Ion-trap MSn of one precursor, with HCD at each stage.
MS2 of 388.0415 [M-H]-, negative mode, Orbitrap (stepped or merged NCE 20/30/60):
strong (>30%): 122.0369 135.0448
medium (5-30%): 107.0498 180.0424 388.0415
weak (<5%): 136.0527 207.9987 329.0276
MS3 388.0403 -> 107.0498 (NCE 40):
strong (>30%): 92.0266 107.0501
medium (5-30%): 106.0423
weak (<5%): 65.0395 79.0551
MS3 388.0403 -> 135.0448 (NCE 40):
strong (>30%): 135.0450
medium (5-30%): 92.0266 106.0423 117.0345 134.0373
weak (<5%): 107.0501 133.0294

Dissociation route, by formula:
C19H15ClNO4S- -(C12H8ClNO3S)-> C7H7O-
C19H15ClNO4S- -(C11H8ClNO2S)-> C8H7O2-
So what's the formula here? C19H16ClNO4S
Write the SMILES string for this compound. Cc1cc(OCc2nc(-c3ccccc3Cl)cs2)ccc1OCC(=O)O
